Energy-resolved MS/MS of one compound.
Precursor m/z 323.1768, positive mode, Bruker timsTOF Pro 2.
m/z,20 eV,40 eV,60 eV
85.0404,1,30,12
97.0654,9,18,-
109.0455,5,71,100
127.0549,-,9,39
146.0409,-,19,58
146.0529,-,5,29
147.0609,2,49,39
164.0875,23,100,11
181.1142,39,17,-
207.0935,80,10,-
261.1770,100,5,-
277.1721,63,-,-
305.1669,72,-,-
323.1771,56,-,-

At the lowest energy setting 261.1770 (C16H22FN2+) is the base peak; at the highest, 109.0455 (C7H6F+) is.
Q: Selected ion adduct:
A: [M+H]+
Q: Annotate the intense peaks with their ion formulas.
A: 305.1669 C17H22FN2O2+, 277.1721 C16H22FN2O+, 261.1770 C16H22FN2+, 207.0935 C11H12FN2O+, 181.1142 C10H14FN2+, 164.0875 C10H11FN+, 147.0609 C10H8F+, 146.0529 C10H7F+
Q: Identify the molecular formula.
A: C17H23FN2O3
Q: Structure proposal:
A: C1C(N)C(c2ccccc2F)CN1C(=O)C(CC)(CC)C(=O)O
